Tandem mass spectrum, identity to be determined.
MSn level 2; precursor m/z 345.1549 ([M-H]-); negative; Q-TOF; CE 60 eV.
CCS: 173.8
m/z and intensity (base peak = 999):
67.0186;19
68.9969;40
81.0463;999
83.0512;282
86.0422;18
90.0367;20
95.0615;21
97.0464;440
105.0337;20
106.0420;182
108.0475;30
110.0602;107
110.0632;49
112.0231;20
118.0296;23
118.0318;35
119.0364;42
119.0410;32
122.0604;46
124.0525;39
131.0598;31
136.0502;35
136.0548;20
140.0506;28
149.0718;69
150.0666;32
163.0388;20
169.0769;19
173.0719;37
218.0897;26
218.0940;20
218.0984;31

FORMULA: C15H21F3N4O2
SMILES: CCN(CC(F)(F)F)C(=O)C1CCCN(C(=O)c2cn[nH]c2C)C1
